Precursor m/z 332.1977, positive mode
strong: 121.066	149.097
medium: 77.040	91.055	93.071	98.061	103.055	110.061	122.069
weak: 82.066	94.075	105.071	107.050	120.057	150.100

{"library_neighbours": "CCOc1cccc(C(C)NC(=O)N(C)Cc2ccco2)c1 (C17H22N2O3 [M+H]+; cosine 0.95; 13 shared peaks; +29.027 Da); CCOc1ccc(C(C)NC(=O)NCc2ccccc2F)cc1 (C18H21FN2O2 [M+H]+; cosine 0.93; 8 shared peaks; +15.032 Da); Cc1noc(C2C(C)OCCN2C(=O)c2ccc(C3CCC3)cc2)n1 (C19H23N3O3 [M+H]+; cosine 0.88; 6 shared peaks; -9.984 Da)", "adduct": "[M+H]+", "formula": "C18H25N3O3", "fragments": "149.097 C10H13O+, 121.066 C8H9O+, 110.061 C6H8NO+, 103.055 C8H7+, 98.061 C5H8NO+, 93.071 C7H9+, 91.055 C7H7+, 77.040 C6H5+", "rdbe": "8", "smiles": "c1(CN(C)C(=O)NC(C)c2cccc(OCC)c2)c(C)noc1C", "name": "3-[(3,5-dimethyl-1,2-oxazol-4-yl)methyl]-1-[1-(3-ethoxyphenyl)ethyl]-3-methylurea", "instrument": "Bruker timsTOF Pro 2", "collision_energy": "40 eV", "ccs": "180.8"}
